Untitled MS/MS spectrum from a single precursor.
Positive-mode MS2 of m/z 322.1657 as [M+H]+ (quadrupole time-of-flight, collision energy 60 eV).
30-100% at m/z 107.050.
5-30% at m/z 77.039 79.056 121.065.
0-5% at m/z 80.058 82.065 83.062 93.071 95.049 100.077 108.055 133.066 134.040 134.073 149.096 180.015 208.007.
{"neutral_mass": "321.1576", "diagnostic_ions": "107.050 = hydroxybenzyl, 77.039 = phenyl", "formula": "C17H23NO5", "rdbe": "7", "smiles": "C1(C)(C(=O)O)CN(C(=O)C(C)(C)Cc2ccc(O)cc2)CCO1"}
